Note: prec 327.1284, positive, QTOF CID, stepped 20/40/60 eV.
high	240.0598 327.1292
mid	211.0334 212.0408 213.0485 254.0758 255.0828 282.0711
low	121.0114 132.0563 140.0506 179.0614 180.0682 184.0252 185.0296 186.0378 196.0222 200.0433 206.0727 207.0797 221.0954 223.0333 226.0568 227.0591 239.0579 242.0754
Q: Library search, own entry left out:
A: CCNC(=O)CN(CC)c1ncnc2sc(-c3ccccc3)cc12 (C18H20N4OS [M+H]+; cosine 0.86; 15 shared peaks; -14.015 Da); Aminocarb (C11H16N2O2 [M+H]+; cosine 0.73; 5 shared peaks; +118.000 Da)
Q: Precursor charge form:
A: [M+H]+
Q: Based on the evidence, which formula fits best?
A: C17H18N4OS
Q: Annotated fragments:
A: 282.0711 C15H12N3OS+, 254.0758 C14H12N3S+, 240.0598 C13H10N3S+, 212.0408 C12H8N2S+, 211.0334 C12H7N2S+
Q: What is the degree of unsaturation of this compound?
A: 11
Q: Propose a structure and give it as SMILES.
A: n1cnc2sc(-c3ccccc3)cc2c1N(C)CC(=O)N(C)C
Q: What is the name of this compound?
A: N,N-dimethyl-2-[methyl({6-phenylthieno[2,3-d]pyrimidin-4-yl})amino]acetamide
